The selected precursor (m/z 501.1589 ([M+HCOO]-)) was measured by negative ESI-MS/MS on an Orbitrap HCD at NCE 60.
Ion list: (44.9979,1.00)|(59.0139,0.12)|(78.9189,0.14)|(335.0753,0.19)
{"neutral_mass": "456.1607", "formula": "C25H28O6S", "smiles": "c1(-c2ccccc2)ccc(Cc2cc(C3(OC)OC(CO)C(O)C(O)C3O)ccc2C)s1"}
